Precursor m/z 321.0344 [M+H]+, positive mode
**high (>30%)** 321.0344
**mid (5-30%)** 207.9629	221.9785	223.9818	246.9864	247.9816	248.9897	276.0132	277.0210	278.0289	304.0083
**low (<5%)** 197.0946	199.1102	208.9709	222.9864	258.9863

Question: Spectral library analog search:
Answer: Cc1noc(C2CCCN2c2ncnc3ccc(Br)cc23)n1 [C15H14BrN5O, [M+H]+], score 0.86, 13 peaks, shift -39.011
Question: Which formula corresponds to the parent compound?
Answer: C13H13BrN4O
Question: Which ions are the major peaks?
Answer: 277.0210 C12H12BrN3+; 276.0132 C12H11BrN3+; 247.9816 C10H7BrN3+
Question: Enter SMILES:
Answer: NC(=O)C1CCCN1c1ncnc2ccc(Br)cc12
Question: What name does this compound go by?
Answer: 1-(6-bromoquinazolin-4-yl)pyrrolidine-2-carboxamide
Question: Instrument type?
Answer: Orbitrap ID-X
Question: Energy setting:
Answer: NCE 20/45/60 merged
